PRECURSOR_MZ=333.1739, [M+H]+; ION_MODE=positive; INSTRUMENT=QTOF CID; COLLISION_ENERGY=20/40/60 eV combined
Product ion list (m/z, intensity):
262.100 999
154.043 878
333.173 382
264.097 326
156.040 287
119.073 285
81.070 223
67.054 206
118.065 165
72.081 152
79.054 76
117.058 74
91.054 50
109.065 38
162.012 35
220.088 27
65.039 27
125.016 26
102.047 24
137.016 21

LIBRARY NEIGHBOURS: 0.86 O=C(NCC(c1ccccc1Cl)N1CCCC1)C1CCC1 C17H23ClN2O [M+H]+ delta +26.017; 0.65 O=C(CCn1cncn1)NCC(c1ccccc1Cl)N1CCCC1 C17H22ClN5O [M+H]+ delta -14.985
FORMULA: C19H25ClN2O
SMILES: O=C(CC1C=CCC1)NCC(c1cccc(Cl)c1)N1CCCC1
